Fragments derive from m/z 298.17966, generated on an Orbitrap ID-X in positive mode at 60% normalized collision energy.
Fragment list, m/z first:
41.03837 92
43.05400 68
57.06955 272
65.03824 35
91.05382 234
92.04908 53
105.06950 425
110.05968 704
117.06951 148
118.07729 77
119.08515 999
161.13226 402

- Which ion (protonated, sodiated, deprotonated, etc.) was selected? [M+H]+
- Elemental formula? C19H23NO2
- Which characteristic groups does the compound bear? ester, benzene ring, pyridine
- Suggested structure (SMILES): CC(C)Cc1ccc(C(C)C(=O)OCc2ccccn2)cc1
- Known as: ibuprofen piconol
